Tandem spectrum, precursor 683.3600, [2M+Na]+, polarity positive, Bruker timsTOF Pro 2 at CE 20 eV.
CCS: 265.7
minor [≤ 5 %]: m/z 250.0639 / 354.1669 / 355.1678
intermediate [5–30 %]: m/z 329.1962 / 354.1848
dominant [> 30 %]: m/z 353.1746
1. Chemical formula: C18H23FN4O
2. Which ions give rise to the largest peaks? 353.1746 C18H23FN4NaO+
3. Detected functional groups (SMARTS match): amide; tertiary amine; benzene ring; piperidine; imidazole; aryl fluoride
4. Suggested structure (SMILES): Cn1ccnc1CNC(=O)C1CCCN(Cc2cccc(F)c2)C1
